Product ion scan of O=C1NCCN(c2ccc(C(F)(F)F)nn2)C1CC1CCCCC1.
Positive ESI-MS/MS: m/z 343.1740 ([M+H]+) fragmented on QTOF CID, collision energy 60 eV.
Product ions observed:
**weak, ≤ 5 %** 95.030; 115.036; 143.043; 149.032; 170.053
**medium, 5–30 %** 116.032; 142.047; 144.038; 163.049; 164.044
**strong, > 30 %** 190.059
